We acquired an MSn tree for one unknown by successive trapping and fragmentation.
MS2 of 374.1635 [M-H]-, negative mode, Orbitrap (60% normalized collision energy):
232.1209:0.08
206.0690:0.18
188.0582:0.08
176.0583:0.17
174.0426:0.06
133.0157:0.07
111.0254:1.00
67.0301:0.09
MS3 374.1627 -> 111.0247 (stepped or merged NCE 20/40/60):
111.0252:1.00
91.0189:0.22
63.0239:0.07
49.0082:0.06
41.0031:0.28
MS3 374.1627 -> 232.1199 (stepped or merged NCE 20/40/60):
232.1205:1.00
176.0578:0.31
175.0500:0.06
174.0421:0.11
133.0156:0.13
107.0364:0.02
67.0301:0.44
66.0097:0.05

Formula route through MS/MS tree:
C18H21FN5O3- -(C12H17N5O2)-> C6H4FO-
C18H21FN5O3- -(C7H7FO2)-> C11H14N5O-
Formula: C18H22FN5O3
Smiles: CC(C)(C)n1ncc2c(=O)[nH]c(NCC(O)COc3ccc(F)cc3)nc21
